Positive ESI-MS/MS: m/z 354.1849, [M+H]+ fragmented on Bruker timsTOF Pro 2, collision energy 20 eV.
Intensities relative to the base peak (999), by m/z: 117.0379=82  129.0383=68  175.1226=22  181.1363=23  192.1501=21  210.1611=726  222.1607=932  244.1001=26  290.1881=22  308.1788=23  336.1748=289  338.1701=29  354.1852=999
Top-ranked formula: C17H27N3O3S. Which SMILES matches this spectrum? CC(C)n1cc(C2CN(C(=O)C3(O)CCSCC3)CC2CO)cn1. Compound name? 4-[(3S,4R)-3-(hydroxymethyl)-4-[1-(propan-2-yl)-1H-pyrazol-4-yl]pyrrolidine-1-carbonyl]thian-4-ol.
